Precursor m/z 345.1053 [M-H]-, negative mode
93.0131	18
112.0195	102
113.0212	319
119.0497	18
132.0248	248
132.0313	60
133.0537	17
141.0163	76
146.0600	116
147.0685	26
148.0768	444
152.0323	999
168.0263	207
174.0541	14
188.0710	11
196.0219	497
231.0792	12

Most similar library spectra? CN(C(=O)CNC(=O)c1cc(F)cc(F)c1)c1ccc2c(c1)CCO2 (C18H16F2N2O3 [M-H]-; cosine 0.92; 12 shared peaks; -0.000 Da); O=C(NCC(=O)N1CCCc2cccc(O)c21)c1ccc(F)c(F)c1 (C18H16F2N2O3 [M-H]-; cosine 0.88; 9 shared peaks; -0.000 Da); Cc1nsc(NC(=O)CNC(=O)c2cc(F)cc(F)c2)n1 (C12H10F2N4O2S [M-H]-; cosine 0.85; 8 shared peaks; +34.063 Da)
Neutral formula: C18H16F2N2O3
Fragment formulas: 196.0219 C9H4F2NO2-, 152.0323 C8H4F2N-, 148.0768 C9H10NO-
Give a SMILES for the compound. CN(C(=O)CNC(=O)c1ccc(F)c(F)c1)c1ccc2c(c1)CCO2
Which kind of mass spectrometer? Bruker timsTOF Pro 2
Which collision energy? 40 eV
Collision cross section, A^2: 174.6
